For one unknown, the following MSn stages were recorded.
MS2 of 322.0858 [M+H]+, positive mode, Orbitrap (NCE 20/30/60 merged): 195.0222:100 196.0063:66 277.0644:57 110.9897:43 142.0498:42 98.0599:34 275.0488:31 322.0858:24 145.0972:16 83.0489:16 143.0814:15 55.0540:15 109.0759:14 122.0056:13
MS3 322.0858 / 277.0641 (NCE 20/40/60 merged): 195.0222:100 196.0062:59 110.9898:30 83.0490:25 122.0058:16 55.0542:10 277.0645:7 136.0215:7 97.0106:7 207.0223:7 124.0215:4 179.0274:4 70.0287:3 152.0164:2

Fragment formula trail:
C14H16N3O4S+, minus CH3NO gives C13H13N2O3S+
Chemical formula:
C14H15N3O4S
Enter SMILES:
NC(=O)C1(O)CCN(C(=O)c2cc(-c3cccs3)on2)CC1
